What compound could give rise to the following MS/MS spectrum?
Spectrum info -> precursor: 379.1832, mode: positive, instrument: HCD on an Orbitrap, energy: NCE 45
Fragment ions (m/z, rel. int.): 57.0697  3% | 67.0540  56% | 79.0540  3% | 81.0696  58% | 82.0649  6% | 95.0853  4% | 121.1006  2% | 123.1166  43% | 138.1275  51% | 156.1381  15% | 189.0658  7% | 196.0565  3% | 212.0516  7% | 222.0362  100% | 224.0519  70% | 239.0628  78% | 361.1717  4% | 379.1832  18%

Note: [M+H]+ assumed; M = 379.1832 - 1.0073 = 378.1759 Da.
39 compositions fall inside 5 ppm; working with C20H24F2N2O3 (+1.1 ppm; RDBE 9).
Candidate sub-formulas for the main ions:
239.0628 C11H9F2N2O2+, loss of C9H16O
224.0519 C11H8F2NO2+, loss of C9H17NO
222.0362 C11H6F2NO2+, loss of C9H19NO
138.1275 C9H16N+, loss of C11H9F2NO3
123.1166 C9H15+, loss of C11H10F2N2O3
81.0696 C6H9+, loss of C14H16F2N2O3
67.0540 C5H7+, loss of C15H18F2N2O3
Here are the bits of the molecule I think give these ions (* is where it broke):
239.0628 *NC(=O)c1cnc2cc(OC(F)F)ccc2c1
224.0519 *C(=O)c1cnc2cc(OC(F)F)ccc2c1
222.0362 *C(=O)c1cnc2cc(OC(F)F)ccc2c1
138.1275 *NC1CCC(C(*)(C)C)CC1
Confirmed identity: HPGDS inhibitor 2, C20H24F2N2O3, CC(C)(O)C1CCC(NC(=O)c2cnc3cc(OC(F)F)ccc3c2)CC1
